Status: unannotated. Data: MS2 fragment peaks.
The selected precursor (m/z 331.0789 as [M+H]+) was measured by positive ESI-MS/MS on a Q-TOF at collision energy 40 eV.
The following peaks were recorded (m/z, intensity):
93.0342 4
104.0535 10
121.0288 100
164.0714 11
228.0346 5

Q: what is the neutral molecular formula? C13H18N2O4S2. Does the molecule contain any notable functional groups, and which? amide; phenol; sulfonamide; thioether; benzene ring. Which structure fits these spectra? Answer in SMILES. O=C(NCCS(=O)(=O)N1CCSCC1)c1ccccc1O.
